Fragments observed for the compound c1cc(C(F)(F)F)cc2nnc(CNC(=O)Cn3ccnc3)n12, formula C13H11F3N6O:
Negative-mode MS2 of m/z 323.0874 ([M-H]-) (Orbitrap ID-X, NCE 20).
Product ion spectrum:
>30%: [186.0270 242.0402 323.0851]
5-30%: [241.0325 303.0791]
<5%: [41.9979 [CNO-] 67.0294 235.0419 240.0247]
